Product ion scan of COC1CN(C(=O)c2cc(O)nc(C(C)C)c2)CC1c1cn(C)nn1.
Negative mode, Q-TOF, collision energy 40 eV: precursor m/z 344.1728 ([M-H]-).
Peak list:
| m/z | rel. int. | ion |
|---|---|---|
| 136.077 | 16 | C8H10NO- |
| 147.020 | 11 | C7H3N2O2- |
| 160.077 | 21 | C10H10NO- |
| 190.075 | 11 |  |
| 203.083 | 58 | C11H11N2O2- |
| 229.098 | 11 | C13H13N2O2- |
| 231.114 | 100 | C13H15N2O2- |
| 235.109 | 21 | C12H15N2O3- |
| 268.110 | 31 |  |
| 270.125 | 24 |  |
| 300.136 | 14 |  |
